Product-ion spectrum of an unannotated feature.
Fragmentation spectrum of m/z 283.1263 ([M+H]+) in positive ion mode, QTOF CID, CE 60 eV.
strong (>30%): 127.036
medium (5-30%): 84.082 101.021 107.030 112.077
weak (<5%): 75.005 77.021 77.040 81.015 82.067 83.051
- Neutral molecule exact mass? 282.1180
- Formula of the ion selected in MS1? C14H17F2N2O2+
- What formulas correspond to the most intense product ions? 127.036 C7H5F2+, 112.077 C6H10NO+, 84.082 C5H10N+, 83.051 C5H7O+
- The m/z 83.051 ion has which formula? C5H7O+
- Single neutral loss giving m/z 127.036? C7H12N2O2
- What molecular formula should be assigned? C14H16F2N2O2
- How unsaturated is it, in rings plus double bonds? 7
- Present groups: amide, benzene ring, pyrrolidine, aryl fluoride
- Candidate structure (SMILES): CC1CN(C(=O)Cc2ccc(F)c(F)c2)CC1C(N)=O
